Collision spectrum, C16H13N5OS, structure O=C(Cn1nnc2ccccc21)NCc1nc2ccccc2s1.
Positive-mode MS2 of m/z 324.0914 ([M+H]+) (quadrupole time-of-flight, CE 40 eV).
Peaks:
104.0502 25
120.0453 18
122.0610 20
132.0458 11
136.0226 21
137.0293 12
148.0225 100
150.0362 15
163.0331 85
175.0094 46
177.0490 23
205.0434 24
